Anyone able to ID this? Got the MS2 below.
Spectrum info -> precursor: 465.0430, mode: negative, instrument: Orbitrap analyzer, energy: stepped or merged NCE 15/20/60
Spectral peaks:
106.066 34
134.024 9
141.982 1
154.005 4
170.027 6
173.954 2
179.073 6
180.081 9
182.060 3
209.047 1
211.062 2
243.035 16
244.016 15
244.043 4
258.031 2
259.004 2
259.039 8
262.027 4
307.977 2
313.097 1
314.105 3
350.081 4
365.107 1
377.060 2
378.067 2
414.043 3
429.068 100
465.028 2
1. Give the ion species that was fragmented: [M+Cl]-
2. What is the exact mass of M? 430.0754
3. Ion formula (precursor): C21H19Cl2N2O4S-
4. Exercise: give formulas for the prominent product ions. 429.068 C21H18ClN2O4S-; 244.043 C13H10NO2S-; 180.081 C13H10N-; 170.027 C7H8NO2S-; 134.024 C7H4NO2-; 106.066 C7H8N-
5. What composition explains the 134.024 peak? C7H4NO2-
6. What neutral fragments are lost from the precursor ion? ClH (hydrogen chloride) to 429.068
7. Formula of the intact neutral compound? C21H19ClN2O4S
8. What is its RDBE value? 13
9. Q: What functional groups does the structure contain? amide, methoxy, aniline nitrogen, sulfonamide, benzene ring, aryl chloride
10. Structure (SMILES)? COc1ccc(NC(=O)c2ccc(Cl)c(S(=O)(=O)Nc3cccc(C)c3)c2)cc1
